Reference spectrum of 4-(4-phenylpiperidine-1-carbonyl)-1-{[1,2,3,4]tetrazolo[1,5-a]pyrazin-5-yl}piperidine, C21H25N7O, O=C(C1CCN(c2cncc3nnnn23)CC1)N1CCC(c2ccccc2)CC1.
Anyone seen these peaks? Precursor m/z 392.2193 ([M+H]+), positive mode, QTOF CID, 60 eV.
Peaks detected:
strong (>30%): 80.050 [C5H6N+] 91.055 [C7H7+] 106.066 [C7H8N+] 117.070 [C9H9+] 121.051 133.074 145.101 [C11H13+] 148.087
Ion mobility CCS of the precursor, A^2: 203.6
